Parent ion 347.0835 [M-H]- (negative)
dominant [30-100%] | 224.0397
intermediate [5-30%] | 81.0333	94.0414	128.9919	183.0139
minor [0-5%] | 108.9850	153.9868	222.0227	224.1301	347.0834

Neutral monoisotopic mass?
348.0902
Formula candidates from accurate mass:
C15H14ClFN6O (+1.8 ppm), C15H16F4N2OS (-3.4 ppm), C11H22ClFN2O5S (-4.1 ppm), C11H21FO9S (+5.0 ppm), C13H18FN2O6P (+6.1 ppm); 109 CHNOPSFCl formulas within 10 ppm
Neutral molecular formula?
C15H14ClFN6O
Which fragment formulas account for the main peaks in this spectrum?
224.0397 C10H8ClFN3-, 128.9919 C6H3ClF-, 94.0414 C4H4N3-
What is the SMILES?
n1(C)cc(NC(=O)Nc2ccnn2Cc2ccc(Cl)c(F)c2)cn1
Which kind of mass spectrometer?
Bruker timsTOF Pro 2
Collision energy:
20/40/60 eV combined
CCS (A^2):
183.6
